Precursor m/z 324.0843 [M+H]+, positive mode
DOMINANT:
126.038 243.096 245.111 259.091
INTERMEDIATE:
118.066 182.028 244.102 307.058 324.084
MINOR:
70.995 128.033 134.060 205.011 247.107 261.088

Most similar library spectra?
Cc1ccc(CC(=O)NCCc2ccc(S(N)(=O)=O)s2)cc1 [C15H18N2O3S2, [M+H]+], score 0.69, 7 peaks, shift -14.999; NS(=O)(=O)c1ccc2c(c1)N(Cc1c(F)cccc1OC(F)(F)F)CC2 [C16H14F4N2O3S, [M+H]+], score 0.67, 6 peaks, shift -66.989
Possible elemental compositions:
C14H17N3O2S2 (+2.5 ppm), C8H19FNO9P (-3.5 ppm), C11H21ClF3NS2 (+4.4 ppm), C10H17N3O7S (-5.3 ppm); 72 CHNOPSFCl formulas within 10 ppm
Formula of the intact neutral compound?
C14H17N3O2S2
Major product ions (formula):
307.058 C14H15N2O2S2+, 245.111 C14H17N2S+, 244.102 C14H16N2S+, 243.096 C14H15N2S+, 182.028 C8H8NO2S+, 126.038 C6H8NS+, 118.066 C8H8N+
Give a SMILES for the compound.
CCc1nc(CN2CCc3cc(S(N)(=O)=O)ccc32)cs1
Instrument:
Bruker timsTOF Pro 2
Energy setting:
20 eV
CCS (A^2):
176.3
